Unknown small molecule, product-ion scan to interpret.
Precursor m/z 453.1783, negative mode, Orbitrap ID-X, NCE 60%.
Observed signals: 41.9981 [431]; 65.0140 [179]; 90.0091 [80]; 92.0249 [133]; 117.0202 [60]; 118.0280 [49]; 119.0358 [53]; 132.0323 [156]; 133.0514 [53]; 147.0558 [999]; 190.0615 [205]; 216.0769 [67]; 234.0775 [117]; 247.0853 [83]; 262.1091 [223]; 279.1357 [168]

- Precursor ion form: [M-H]-
- So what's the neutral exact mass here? 454.1866
- Empirical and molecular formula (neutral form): C24H22N8O2
- Number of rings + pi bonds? 18
- What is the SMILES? Cn1c(=O)[nH]c2ccc(C(=O)NCCC3CN(c4ncnc5[nH]ncc45)c4ccccc43)cc21
